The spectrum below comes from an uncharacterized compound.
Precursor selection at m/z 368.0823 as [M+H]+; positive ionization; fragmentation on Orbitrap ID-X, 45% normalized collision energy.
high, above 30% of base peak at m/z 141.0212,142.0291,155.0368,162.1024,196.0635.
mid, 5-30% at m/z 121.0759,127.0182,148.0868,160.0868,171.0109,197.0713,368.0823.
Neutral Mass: 367.0757
Fragments: 162.1024 C9H12N3+, 155.0368 C7H8ClN2+, 141.0212 C6H6ClN2+
Formula: C16H18ClN3O3S
Rdbe: 9
Groups: methoxy; sulfonamide; benzene ring; pyridine; piperazine; aryl chloride
Smiles: COc1ccc(S(=O)(=O)N2CCN(c3ccncc3Cl)CC2)cc1
